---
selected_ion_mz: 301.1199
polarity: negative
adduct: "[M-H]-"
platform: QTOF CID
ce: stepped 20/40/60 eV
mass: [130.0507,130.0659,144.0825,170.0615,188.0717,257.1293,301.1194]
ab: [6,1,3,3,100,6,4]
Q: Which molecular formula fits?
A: C16H18N2O4
Q: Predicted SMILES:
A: Cc1cn(CC(=O)N2CCOCC2C(=O)O)c2ccccc12
